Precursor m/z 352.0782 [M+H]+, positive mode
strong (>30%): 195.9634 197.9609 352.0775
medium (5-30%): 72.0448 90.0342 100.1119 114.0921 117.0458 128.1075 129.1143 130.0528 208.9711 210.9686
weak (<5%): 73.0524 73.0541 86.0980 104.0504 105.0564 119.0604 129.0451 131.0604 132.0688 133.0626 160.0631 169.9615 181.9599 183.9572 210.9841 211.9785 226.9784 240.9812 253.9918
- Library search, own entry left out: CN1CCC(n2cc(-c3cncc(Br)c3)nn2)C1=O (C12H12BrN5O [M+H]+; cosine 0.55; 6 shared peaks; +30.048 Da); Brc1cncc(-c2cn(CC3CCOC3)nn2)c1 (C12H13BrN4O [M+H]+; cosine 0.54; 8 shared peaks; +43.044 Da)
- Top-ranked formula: C14H18BrN5O
- Inferred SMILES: CC(C)(C)CNC(=O)Cn1cc(-c2cncc(Br)c2)nn1
- Instrument: Bruker timsTOF Pro 2
- Collision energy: 20/40/60 eV combined
- Collision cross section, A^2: 188.6
